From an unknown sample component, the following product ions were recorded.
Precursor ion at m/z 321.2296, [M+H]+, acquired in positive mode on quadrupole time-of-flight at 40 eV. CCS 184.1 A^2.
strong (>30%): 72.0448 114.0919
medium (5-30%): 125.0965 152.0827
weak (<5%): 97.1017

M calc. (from [M+H]+): 321.2296 - 1.0073 = 320.2223 Da
Accurate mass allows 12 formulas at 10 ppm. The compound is C17H28N4O2 (+3.4 ppm, 6 rings plus double bonds).
Observed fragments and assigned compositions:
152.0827 C7H10N3O+, loss of C10H19NO
125.0965 C8H13O+, loss of C9H16N4O
114.0919 C6H12NO+, loss of C11H17N3O
72.0448 C3H6NO+, loss of C14H23N3O
Pieces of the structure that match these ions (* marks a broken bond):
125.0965 *C(=O)C1C(C)(C)C1(C)C
114.0919 *CCCC(=O)N(C)C
72.0448 *C(=O)N(C)C
Conclusion: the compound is CN(C)C(=O)CCCn1ccc(NC(=O)C2C(C)(C)C2(C)C)n1, formula C17H28N4O2.
